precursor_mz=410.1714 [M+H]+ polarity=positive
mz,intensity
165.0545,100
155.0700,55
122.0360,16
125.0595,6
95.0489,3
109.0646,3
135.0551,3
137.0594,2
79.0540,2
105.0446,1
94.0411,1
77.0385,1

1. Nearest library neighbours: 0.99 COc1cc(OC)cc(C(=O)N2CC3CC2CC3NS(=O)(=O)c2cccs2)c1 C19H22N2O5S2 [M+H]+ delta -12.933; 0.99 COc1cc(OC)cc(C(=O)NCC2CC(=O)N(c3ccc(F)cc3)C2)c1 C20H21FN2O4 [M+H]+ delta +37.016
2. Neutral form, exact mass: 409.1638
3. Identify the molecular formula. C22H23N3O5
4. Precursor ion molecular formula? C22H24N3O5+
5. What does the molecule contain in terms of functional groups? amide, methoxy, benzene ring, pyrrolidine
6. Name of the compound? 5-[1-(2,6-DIMETHOXYBENZOYL)PYRROLIDIN-2-YL]-3-(4-METHOXYPHENYL)-1,2,4-OXADIAZOLE
7. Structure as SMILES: COc1ccc(-c2noc(C3CCCN3C(=O)c3c(OC)cccc3OC)n2)cc1
8. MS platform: Orbitrap ID-X
9. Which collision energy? NCE 60
